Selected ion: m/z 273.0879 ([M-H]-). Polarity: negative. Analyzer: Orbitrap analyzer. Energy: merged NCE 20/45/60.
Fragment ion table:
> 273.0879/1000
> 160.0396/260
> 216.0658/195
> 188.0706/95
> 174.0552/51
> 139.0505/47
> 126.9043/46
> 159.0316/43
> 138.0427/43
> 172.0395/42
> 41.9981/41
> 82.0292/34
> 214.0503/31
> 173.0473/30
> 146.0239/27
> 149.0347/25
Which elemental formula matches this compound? C14H14N2O4. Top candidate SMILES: CN1C(=O)CCC(N2Cc3ccc(O)cc3C2=O)C1=O.
